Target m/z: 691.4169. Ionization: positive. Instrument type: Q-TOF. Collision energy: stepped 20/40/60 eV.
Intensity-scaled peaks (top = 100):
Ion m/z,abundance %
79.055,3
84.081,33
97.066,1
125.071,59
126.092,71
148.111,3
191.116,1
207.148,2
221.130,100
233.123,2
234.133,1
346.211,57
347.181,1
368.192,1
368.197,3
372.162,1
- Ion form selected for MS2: [2M+H]+
- Provide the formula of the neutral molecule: C19H27N3O3
- Report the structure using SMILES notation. CC(=O)N1CCCCC1c1ccc(C(=O)NC2C=CC(CO)C2)n1C
